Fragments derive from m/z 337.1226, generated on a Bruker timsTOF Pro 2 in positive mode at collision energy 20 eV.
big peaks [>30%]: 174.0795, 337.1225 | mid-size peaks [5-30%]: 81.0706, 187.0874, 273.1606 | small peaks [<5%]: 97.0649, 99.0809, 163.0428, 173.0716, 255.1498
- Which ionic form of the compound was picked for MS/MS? [M+H]+
- Which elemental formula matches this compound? C16H20N2O4S
- Structure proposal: c1cnc(-c2cc(NS(=O)(=O)CC3CCCCO3)ccc2C)o1
